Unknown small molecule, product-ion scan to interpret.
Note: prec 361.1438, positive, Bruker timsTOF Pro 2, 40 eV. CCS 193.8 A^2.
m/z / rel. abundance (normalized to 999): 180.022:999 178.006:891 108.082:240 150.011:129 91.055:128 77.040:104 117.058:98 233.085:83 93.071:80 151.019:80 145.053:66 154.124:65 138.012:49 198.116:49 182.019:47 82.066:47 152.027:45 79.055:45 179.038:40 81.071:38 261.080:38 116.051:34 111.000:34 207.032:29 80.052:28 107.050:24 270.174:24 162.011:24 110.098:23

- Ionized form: [M+H]+
- Elemental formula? C18H21ClN4O2
- Annotated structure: CCOC1CC2(CCN(C(=O)c3cn(-c4cccc(Cl)c4)nn3)C2)C1
